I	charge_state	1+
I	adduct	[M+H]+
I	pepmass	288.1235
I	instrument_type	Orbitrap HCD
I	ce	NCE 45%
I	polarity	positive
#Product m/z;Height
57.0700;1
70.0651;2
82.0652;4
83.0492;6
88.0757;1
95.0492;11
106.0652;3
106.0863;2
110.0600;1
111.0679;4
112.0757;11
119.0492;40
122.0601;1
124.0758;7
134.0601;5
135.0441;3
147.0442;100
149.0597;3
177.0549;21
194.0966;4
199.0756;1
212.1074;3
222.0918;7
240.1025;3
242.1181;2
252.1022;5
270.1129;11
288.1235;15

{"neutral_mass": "287.1158", "fragments": "177.0549 C10H9O3+; 147.0442 C9H7O2+; 119.0492 C8H7O+", "formula": "C16H17NO4", "rdbe": "9", "class": "Lycorine-type amaryllidaceae alkaloids", "groups": "alcohol, tertiary amine, benzene ring", "smiles": "OC1C=C2CCN3Cc4cc5c(cc4C(C1O)C23)OCO5", "name": "lycorine", "main_family": "Amaryllidaceae"}
